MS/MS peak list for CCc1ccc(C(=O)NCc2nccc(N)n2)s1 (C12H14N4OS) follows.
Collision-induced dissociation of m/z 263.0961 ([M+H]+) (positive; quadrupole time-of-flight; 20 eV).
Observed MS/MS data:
**large** 139.0219, 245.0862, 263.0966
**medium** 151.0622
